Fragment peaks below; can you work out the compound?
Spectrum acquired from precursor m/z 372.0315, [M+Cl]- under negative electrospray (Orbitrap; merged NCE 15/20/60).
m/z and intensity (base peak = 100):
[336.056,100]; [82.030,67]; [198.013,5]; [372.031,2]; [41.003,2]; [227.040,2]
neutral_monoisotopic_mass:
337.0629
Which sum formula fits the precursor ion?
C15H13Cl2FN3O3-
Label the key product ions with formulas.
336.056 C15H12ClFN3O3-, 198.013 C9H6ClFNO-, 82.030 C4H4NO-
Annotation, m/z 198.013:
C9H6ClFNO-
In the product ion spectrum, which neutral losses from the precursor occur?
ClH (hydrogen chloride) to 336.056
Which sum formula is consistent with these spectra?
C15H13ClFN3O3
Number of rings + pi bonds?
10
Which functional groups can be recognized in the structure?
amide; benzene ring; aryl fluoride; aryl chloride
Report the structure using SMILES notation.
Cc1cc(C(=O)N2CC(C(=O)Nc3ccc(F)c(Cl)c3)C2)no1
